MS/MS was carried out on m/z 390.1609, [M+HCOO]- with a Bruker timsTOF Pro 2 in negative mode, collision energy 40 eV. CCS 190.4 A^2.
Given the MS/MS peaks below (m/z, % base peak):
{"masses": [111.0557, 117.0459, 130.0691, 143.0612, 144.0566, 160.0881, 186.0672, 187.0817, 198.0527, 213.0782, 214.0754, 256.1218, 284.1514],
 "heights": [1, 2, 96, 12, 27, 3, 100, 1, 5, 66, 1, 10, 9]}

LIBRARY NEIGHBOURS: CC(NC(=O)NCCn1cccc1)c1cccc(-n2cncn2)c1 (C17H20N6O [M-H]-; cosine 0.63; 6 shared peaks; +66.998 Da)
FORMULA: C17H23N5OS
PRECURSOR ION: C18H24N5O3S-
GROUPS: urea; thioether; benzene ring
SMILES: CC(NC(=O)N1CCSC(C)(C)C1)c1cccc(-n2cncn2)c1
